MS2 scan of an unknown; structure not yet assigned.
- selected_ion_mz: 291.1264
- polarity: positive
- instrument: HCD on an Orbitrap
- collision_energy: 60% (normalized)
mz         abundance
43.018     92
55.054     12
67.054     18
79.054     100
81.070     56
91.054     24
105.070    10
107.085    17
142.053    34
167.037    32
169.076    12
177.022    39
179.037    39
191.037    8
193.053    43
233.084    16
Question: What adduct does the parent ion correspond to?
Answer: [M+H]+
Question: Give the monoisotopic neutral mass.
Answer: 290.1186
Question: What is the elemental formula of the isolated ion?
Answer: C16H20ClN2O+
Question: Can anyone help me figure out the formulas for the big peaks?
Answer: 81.070 C6H9+, 79.054 C6H7+, 43.018 C2H3O+
Question: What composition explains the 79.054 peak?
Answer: C6H7+
Question: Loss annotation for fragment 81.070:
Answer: C10H11ClN2O
Question: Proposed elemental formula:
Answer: C16H19ClN2O
Question: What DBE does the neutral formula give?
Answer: 8
Question: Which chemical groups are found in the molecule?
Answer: alcohol; aniline nitrogen; nitrile; benzene ring; piperidine; pyrrolidine; aryl chloride
Question: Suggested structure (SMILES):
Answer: Cc1c(N2C3CCC2CC(C)(O)C3)ccc(C#N)c1Cl
